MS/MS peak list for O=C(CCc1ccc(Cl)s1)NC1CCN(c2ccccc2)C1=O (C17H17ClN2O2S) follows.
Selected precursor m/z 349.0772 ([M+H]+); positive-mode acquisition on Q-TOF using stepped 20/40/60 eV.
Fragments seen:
mz,intensity
77.039,58
79.054,20
104.050,64
106.065,999
117.057,30
130.972,240
132.045,34
132.081,52
137.006,111
159.092,36
160.076,187
177.103,828
331.067,57
349.078,80
Ion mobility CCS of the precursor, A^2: 176.2
